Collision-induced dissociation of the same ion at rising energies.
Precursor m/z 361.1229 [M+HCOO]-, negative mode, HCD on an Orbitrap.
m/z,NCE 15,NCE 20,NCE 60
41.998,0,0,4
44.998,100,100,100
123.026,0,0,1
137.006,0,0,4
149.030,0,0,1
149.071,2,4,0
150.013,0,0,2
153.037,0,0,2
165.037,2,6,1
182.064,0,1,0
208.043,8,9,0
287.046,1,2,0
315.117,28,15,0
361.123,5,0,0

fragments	315.117 C17H19N2O2S-
formula	C17H20N2O2S
smiles	CSc1ccc(C(O)CNC(=O)NCc2ccccc2)cc1
